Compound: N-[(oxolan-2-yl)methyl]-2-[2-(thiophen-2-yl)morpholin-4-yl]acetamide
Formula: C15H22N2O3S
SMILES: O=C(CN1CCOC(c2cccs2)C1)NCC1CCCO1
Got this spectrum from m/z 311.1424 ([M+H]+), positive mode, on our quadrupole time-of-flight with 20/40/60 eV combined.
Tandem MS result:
**> 30 %** 182.064 / 185.129 / 311.143
**5–30 %** 70.996 / 74.061 / 97.011 / 105.058 / 111.027 / 114.092 / 136.022 / 138.038 / 151.045 / 164.053 / 210.095 / 213.124
**≤ 5 %** 72.045 / 85.065 / 118.066 / 148.076 / 149.084
Collision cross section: 179.6
